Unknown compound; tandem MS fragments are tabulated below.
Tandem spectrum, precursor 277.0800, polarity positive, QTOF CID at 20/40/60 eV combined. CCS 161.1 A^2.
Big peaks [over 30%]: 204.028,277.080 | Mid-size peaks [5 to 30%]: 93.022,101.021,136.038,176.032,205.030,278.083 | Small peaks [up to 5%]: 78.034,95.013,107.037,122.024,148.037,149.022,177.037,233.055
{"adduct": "[M+H]+", "formula": "C11H11F3N2O3", "rdbe": "6", "smiles": "O=C(c1ccc(OCC(F)(F)F)nc1)N1CC(O)C1", "name": "1-[6-(2,2,2-trifluoroethoxy)pyridine-3-carbonyl]azetidin-3-ol"}
